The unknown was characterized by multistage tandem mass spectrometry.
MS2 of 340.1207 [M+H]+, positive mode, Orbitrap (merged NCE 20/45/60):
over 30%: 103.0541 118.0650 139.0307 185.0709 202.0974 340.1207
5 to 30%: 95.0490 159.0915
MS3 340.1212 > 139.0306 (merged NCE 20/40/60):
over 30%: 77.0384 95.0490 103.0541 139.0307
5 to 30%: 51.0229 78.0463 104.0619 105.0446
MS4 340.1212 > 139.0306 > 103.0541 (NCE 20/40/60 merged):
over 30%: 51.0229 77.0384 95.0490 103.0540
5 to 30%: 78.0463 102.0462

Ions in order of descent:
C19H19ClN3O+ -(C11H11N3O)-> C8H8Cl+ -(ClH)-> C8H7+
Formula: C19H18ClN3O
Smiles: Clc1ccc(C(C)NC(=O)c2cnn(-c3ccccc3)c2C)cc1
